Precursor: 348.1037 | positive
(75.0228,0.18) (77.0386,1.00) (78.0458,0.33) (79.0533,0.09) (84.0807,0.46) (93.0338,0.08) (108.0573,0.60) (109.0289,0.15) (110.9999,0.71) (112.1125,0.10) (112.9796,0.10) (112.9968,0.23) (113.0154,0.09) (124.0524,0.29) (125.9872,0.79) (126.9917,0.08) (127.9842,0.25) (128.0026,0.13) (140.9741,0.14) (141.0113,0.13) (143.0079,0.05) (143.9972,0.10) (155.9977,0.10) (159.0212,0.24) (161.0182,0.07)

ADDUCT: [M+H]+
NEUTRAL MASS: 347.0958
FORMULA: C15H22ClNO4S
FRAGMENTS: 159.0212 C7H8ClO2+, 155.9977 C7H5ClO2+, 141.0113 C7H6ClO+, 113.0154 C6H6Cl+, 112.1125 C7H14N+, 110.9999 C6H4Cl+, 84.0807 C5H10N+, 77.0386 C6H5+
DIAGNOSTIC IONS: 84.0807 = tetrahydropyridinium (piperidine type), 77.0386 = phenyl
SMILES: C1CCC(CC)N(S(=O)(=O)c2cc(OC)c(Cl)cc2OC)C1
INSTRUMENT: Bruker timsTOF Pro 2
COLLISION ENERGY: 60 eV
CCS: 173.7
